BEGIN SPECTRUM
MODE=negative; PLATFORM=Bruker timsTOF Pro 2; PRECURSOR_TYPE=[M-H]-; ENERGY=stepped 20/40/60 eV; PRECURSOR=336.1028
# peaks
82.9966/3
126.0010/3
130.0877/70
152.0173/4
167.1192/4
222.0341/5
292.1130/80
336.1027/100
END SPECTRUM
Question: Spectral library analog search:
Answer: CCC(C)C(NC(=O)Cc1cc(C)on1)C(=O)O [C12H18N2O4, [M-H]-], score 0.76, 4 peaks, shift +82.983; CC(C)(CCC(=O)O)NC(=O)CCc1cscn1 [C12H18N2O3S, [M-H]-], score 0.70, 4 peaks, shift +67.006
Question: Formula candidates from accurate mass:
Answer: C15H19N3O4S (+1.3 ppm), C17H20ClNO4 (+5.9 ppm), C8H19F3N5O4P (-7.7 ppm), C11H12F5N7 (+7.8 ppm), C15H20ClN5S (-8.1 ppm); 67 CHNOPSFCl formulas within 10 ppm
Question: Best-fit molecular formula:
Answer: C15H19N3O4S
Question: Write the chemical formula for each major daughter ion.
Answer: 292.1130 C14H18N3O2S-; 222.0341 C9H8N3O2S-; 130.0877 C6H12NO2-
Question: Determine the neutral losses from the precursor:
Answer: CO2 (carbon dioxide) to 292.1130
Question: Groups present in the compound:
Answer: carboxylic acid, amide, thiophene
Question: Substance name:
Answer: 3,3-dimethyl-2-{3-[5-(thiophen-3-yl)-1,3,4-oxadiazol-2-yl]propanamido}butanoic acid
Question: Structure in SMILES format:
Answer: CC(C)(C)C(NC(=O)CCc1nnc(-c2ccsc2)o1)C(=O)O
